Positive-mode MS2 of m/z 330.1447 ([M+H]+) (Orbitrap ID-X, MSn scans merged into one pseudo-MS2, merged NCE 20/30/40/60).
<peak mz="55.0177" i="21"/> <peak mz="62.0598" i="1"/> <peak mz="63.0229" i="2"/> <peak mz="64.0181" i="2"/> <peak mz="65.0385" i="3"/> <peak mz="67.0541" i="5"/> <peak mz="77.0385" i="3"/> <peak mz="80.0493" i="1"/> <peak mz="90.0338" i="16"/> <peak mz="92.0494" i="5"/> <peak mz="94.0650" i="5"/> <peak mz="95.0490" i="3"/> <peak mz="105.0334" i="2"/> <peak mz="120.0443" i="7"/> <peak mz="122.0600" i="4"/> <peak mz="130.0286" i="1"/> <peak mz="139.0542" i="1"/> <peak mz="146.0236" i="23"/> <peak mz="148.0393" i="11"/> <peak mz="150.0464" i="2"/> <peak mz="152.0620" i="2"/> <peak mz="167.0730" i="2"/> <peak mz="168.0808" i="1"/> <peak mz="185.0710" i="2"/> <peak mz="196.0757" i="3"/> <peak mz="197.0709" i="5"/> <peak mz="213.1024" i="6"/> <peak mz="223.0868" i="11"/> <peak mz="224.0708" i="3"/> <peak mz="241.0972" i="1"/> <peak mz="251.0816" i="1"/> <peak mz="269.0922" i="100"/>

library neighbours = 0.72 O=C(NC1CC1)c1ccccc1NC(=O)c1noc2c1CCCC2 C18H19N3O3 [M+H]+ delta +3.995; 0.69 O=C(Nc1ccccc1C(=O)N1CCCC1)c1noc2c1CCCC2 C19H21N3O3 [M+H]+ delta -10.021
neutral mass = 329.1376
candidate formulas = C17H19N3O4 (-0.4 ppm), C11H25Cl2N5O2 (-3.4 ppm), C18H20FN3S (+3.7 ppm), C11H28N3O2PS2 (+4.2 ppm), C13H26F2NO2PS (-4.8 ppm); 24 CHNOPSFCl formulas within 5 ppm
formula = C17H19N3O4
fragments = 269.0922 C15H13N2O3+, 146.0236 C8H4NO2+, 90.0338 C6H4N+
smiles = CON(C)C(=O)c1ccccc1NC(=O)c1noc2c1CCCC2
